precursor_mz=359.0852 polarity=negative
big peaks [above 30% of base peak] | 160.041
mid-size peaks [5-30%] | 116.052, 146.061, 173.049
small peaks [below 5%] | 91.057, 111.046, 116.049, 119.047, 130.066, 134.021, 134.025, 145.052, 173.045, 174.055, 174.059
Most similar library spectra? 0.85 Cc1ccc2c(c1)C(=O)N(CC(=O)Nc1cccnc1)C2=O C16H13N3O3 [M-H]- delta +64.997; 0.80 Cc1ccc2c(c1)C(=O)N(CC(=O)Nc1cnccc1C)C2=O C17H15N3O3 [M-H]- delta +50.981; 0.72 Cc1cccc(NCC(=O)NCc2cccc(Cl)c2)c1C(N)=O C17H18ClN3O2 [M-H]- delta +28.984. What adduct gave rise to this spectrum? [M-H]-. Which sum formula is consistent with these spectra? C18H14F2N2O4. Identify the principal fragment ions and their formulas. 160.041 C9H6NO2-; 146.061 C9H8NO-; 134.025 C7H4NO2-. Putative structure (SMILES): Cc1ccc2c(c1)C(=O)N(CC(=O)Nc1cccc(OC(F)F)c1)C2=O. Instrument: Bruker timsTOF Pro 2. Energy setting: 60 eV. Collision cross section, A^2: 183.9.
